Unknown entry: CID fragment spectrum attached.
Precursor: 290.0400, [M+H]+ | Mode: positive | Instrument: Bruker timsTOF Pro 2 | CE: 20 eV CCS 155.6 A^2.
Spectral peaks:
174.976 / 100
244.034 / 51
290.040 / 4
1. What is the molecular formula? C12H10ClF2NO3
2. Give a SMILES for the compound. Fc1cc(C(=O)N2CCCC2C(=O)O)c(Cl)cc1F
